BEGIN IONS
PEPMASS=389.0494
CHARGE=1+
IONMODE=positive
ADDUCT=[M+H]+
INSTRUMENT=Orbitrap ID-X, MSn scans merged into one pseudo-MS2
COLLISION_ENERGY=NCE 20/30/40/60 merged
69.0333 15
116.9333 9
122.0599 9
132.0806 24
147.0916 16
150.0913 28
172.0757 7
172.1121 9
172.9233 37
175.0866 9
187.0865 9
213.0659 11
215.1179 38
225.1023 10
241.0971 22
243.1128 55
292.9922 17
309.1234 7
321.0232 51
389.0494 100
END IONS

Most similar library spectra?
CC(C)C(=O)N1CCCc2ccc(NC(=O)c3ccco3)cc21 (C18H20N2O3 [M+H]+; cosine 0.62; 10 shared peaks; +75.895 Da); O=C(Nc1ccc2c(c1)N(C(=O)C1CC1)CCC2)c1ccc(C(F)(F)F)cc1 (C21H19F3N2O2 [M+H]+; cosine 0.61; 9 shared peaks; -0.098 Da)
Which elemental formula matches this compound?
C18H17BrN2O3
What's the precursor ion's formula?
C18H18BrN2O3+
What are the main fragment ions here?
321.0232 C14H14BrN2O2+; 243.1128 C14H15N2O2+; 215.1179 C13H15N2O+; 172.9233 C5H2BrO2+; 132.0806 C9H10N+
Double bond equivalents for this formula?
11
What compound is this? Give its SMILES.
O=C(Nc1ccc2c(c1)N(C(=O)C1CC1)CCC2)c1ccc(Br)o1
